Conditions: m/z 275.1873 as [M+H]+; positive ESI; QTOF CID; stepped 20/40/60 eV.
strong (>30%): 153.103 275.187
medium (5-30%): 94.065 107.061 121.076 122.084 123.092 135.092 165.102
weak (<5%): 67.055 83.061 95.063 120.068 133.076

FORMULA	C15H22N4O
SMILES	Cn1ccnc1C1OCCC1CNCC1(C#N)CCC1
NAME	1-[({[(2R,3S)-2-(1-methyl-1H-imidazol-2-yl)oxolan-3-yl]methyl}amino)methyl]cyclobutane-1-carbonitrile
